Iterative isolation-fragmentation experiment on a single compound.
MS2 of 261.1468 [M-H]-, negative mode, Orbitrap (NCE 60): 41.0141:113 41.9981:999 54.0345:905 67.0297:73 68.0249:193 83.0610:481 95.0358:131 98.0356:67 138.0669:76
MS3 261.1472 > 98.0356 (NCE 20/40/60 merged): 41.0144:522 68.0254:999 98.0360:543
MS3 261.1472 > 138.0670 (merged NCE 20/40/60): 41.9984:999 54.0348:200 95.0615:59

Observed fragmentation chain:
C12H17N6O- -(C6H9N3)-> C6H8N3O-
Question: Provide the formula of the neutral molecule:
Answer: C12H18N6O
Question: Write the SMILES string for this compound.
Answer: Cc1cc(C(=O)NCc2nncn2C(C)C)n(C)n1
